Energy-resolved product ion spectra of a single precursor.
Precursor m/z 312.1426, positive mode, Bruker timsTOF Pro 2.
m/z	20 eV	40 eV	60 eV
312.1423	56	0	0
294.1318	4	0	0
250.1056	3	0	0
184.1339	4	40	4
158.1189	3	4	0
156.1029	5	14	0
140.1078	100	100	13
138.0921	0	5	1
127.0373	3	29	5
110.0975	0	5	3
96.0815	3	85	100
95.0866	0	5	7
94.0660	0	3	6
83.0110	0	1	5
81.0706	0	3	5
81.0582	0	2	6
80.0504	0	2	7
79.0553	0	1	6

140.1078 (C8H14NO+) rules the low-energy spectrum, and 96.0815 (C6H10N+) rules the high-energy one.
- Precursor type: [M+H]+
- Exercise: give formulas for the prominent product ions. 184.1339 C10H18NO2+; 156.1029 C8H14NO2+; 140.1078 C8H14NO+; 127.0373 C4H6F3O+; 96.0815 C6H10N+
- Identify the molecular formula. C13H20F3NO4
- Putative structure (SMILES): CC(OCC(F)(F)F)C(=O)N1CCCC(CCC(=O)O)C1
